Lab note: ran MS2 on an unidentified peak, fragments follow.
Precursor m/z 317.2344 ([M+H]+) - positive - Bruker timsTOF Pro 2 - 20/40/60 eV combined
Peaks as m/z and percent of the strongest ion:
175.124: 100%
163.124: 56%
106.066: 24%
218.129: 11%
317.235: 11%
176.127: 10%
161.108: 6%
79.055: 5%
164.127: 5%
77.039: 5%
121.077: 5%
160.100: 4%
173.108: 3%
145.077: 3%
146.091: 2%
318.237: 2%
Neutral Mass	316.2263
Formula	C18H28N4O
Rdbe	7
Groups	aniline nitrogen, urea, pyridine, pyrrolidine
Name	3-(hex-5-en-3-yl)-1-{[6-methyl-2-(pyrrolidin-1-yl)pyridin-3-yl]methyl}urea
Smiles	C=CCC(CC)NC(=O)NCc1ccc(C)nc1N1CCCC1
